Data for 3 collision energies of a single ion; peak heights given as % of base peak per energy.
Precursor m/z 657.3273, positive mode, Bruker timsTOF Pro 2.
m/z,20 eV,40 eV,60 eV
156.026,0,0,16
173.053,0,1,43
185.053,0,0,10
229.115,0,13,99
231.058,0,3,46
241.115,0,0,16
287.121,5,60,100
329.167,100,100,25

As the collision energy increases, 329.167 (C16H23F2N2O3+) gives way to 287.121 (C13H17F2N2O3+) as the dominant ion.
1. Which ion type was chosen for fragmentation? [2M+H]+
2. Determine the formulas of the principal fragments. 329.167 C16H23F2N2O3+, 287.121 C13H17F2N2O3+, 241.115 C12H15F2N2O+, 231.058 C9H9F2N2O3+, 229.115 C11H15F2N2O+, 185.053 C8H7F2N2O+, 173.053 C7H7F2N2O+, 156.026 C7H4F2NO+
3. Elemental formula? C16H22F2N2O3
4. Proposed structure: CC(C)CNC(=O)c1cc(F)c(NC(=O)COC(C)C)c(F)c1
5. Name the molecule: 3,5-difluoro-N-(2-methylpropyl)-4-[2-(propan-2-yloxy)acetamido]benzamide
